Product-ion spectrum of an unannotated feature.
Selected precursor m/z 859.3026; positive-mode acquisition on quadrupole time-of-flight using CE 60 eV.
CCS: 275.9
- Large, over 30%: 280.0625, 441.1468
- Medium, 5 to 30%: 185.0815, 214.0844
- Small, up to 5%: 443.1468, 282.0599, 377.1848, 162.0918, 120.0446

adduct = [2M+Na]+
precursor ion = C42H52N4NaO10S2+
fragments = 214.0844 C11H13NNaO2+
formula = C21H26N2O5S
rdbe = 10
groups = amide; methoxy; aniline nitrogen; sulfonamide; benzene ring
smiles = COc1ccc(CCNC(C)=O)cc1S(=O)(=O)N1CC(C)(C)Oc2ccccc21
name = N-(2-{3-[(2,2-dimethyl-3,4-dihydro-2H-1,4-benzoxazin-4-yl)sulfonyl]-4-methoxyphenyl}ethyl)acetamide
